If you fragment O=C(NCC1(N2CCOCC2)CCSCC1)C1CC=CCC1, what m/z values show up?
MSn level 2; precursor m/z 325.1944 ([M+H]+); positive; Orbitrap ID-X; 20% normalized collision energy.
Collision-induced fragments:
88.0751 133
130.0677 109
238.1256 599
325.1942 999
